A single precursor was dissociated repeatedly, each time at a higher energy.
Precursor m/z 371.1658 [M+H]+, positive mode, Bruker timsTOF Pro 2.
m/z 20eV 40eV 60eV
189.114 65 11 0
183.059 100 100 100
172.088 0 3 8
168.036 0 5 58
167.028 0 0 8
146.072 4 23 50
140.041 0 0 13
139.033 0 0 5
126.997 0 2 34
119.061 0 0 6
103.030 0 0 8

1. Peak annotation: 189.114 C10H13N4+, 183.059 C8H11N2OS+, 146.072 C8H8N3+, 140.041 C6H8N2S+, 126.997 C4H3N2OS+
2. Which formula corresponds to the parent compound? C18H22N6OS
3. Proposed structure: O=C(Nc1ncc(C(C)(C)C)s1)N1CCN(c2ccc(C#N)cn2)CC1
